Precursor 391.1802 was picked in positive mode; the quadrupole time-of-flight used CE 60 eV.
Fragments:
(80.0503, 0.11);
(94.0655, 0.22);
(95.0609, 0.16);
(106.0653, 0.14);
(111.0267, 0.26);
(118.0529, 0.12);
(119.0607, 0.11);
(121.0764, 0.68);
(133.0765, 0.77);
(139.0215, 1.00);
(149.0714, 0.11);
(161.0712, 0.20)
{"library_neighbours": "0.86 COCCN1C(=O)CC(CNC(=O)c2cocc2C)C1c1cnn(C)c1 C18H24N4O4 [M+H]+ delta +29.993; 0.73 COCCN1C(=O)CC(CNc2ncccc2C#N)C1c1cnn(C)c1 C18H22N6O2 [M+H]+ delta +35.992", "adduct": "[M+H]+", "candidate_formulas": "C19H26N4O3S (+0.9 ppm), C14H27ClN8OS (+3.1 ppm), C11H31ClN8OS2 (-5.5 ppm), C19H26F4N2S (-6.0 ppm); 104 CHNOPSFCl formulas within 10 ppm", "formula": "C19H26N4O3S", "smiles": "c1nn(C)cc1C1C(CNC(=O)c2csc(C)c2C)CC(=O)N1CCOC"}
